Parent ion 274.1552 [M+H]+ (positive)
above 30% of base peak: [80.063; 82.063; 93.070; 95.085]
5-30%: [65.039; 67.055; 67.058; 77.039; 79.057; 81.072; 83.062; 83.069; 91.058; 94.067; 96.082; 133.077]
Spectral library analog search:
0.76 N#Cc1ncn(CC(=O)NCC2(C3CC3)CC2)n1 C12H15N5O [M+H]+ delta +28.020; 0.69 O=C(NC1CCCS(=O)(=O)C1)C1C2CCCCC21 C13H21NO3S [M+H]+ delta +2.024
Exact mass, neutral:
273.1477
Formula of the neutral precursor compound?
C15H19N3O2
IHD?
8
Functional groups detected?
tertiary amine, furan
Putative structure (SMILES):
CN(Cc1nc(-c2ccoc2)no1)C(C1CC1)C1CC1
MS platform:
Bruker timsTOF Pro 2
Which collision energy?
60 eV
Collision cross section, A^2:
166.2
